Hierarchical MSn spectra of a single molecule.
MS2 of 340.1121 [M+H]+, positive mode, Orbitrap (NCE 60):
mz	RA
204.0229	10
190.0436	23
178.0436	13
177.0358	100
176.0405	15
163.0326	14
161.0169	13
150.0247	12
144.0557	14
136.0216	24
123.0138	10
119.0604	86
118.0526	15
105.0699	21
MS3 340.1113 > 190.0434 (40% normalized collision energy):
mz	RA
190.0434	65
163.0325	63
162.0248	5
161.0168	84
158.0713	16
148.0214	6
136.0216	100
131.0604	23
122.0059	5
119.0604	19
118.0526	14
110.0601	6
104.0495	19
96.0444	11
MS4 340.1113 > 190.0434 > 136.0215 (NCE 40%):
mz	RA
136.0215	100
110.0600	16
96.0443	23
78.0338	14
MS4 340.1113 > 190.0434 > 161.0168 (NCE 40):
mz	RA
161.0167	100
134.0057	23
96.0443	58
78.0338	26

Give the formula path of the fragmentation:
C18H18N3O2S+ -(C9H10O2)-> C9H8N3S+ -(C2H2N2)-> C7H6NS+
C18H18N3O2S+ -(C9H10O2)-> C9H8N3S+ -(CH3N)-> C8H5N2S+
Question: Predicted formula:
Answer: C18H17N3O2S
Question: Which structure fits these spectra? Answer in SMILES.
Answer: Cc1ccc(OCC(=O)Nc2ncc(-c3ccccn3)s2)c(C)c1
